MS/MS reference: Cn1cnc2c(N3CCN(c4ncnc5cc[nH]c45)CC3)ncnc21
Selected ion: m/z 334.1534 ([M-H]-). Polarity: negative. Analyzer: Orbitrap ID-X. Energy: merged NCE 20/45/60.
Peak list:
m/z            Rel. Int. (%)
-----------------------------
148.062        100.0
334.152        80.8
159.067        24.4
185.082        17.5
133.039        12.2
121.051        5.0
91.029         4.4
